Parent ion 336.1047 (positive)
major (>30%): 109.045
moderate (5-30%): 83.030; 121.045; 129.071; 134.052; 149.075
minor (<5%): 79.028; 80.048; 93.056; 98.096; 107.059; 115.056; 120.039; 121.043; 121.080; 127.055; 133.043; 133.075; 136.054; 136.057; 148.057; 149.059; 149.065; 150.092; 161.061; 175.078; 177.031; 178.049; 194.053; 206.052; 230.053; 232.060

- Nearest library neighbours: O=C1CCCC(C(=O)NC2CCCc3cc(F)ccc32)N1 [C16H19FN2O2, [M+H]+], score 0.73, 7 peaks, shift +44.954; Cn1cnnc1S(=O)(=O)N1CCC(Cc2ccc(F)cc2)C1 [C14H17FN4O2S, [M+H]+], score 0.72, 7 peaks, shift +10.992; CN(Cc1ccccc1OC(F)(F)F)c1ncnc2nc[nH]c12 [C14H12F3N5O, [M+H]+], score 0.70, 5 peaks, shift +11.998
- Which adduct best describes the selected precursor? [M+Na]+
- Elemental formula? C15H20FNO3S
- Rings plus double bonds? 6
- Notes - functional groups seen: amide; sulfone; benzene ring; aryl fluoride
- Name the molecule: N-cyclopropyl-2-(3-fluorophenyl)-N-(1-methanesulfonylpropan-2-yl)acetamide
- Structure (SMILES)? CC(CS(C)(=O)=O)N(C(=O)Cc1cccc(F)c1)C1CC1
- MS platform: Bruker timsTOF Pro 2
- Which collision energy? 60 eV
- Collision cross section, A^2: 171.0
